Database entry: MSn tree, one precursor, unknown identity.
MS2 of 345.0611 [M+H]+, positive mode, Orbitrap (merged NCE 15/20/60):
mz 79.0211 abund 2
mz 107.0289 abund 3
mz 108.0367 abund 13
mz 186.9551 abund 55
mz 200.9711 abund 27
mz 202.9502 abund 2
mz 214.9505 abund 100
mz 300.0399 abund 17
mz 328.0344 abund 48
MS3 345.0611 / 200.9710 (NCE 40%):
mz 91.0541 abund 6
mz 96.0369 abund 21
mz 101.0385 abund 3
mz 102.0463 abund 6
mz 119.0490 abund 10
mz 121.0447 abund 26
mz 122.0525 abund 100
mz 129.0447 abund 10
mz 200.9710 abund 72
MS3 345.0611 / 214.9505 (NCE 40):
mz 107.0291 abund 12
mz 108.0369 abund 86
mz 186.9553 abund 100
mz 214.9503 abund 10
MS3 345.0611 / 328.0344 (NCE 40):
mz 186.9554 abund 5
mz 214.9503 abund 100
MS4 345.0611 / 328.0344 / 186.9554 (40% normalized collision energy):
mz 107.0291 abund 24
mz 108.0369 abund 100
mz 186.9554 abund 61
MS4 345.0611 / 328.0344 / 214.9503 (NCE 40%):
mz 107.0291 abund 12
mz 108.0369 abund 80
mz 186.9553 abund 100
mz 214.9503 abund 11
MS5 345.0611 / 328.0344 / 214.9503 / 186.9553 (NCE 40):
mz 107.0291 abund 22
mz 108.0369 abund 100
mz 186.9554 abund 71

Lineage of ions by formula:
C14H19BrFN2O2+, minus C6H14N2O gives C8H5BrFO+
C14H19BrFN2O2+, minus H3N gives C14H16BrFNO2+, minus C7H11NO2 gives C7H5BrF+
C14H19BrFN2O2+, minus H3N gives C14H16BrFNO2+, minus C6H11NO gives C8H5BrFO+, minus CO gives C7H5BrF+
formula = C14H18BrFN2O2
smiles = Cc1c(Br)cc(F)cc1C(=O)N(CC(N)=O)CC(C)C
